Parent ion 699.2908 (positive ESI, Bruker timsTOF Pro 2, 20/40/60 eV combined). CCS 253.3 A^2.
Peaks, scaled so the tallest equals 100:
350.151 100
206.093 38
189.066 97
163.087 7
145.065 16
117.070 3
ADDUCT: [2M+H]+
FORMULA: C20H19N3O3
FRAGMENTS: 350.151 C20H20N3O3+; 206.093 C10H12N3O2+; 189.066 C10H9N2O2+; 163.087 C9H11N2O+; 145.065 C10H9O+
GROUPS: amide; urea; benzene ring; furan
SMILES: O=C(NCCc1cc2ccccc2o1)c1ccc(N2CCNC2=O)cc1
